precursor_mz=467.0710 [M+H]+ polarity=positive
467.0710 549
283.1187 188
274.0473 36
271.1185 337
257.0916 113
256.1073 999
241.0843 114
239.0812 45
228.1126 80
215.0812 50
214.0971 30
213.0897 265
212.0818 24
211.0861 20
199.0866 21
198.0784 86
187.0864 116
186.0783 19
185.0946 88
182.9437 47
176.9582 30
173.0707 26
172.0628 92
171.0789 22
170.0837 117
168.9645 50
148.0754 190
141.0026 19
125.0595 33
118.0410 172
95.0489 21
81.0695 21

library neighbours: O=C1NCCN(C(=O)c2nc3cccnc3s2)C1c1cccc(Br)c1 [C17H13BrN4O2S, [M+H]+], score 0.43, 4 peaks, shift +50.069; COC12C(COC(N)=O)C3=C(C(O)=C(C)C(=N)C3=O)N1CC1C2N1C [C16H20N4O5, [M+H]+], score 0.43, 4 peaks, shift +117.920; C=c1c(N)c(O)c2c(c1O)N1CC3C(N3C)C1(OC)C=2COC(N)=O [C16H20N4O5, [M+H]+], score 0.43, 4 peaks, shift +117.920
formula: C22H19BrN4O3
precursor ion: C22H20BrN4O3+
smiles: COc1cccc(-n2nc3c(=O)n(CC(=O)c4ccc(Br)cc4)nc(C)c3c2C)c1
instrument: Orbitrap ID-X
collision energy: stepped or merged NCE 20/45/60
